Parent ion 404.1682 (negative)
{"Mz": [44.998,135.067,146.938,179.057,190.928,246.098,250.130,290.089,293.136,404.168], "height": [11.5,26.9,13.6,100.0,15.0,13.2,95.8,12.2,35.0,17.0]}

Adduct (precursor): [M-H]-
Which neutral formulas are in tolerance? C17H23N7O5 (-1.5 ppm), C18H30ClFN3O2P (+1.6 ppm), C25H24FNO3 (+3.6 ppm), C17H34ClF2NOS2 (+4.0 ppm), C16H34F2NO2PS2 (+4.5 ppm); 55 CHNOPSFCl formulas within 5 ppm
What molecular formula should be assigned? C17H23N7O5
Predicted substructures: amide; imide; urea; pyrrolidine; imidazole
Output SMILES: CN1C(=O)CC(C(=O)NC(Cc2cnc[nH]2)C(=O)N2CCCC2C(N)=O)NC1=O
Name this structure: Taltirelin
Instrument: Orbitrap ID-X
Which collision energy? NCE 20
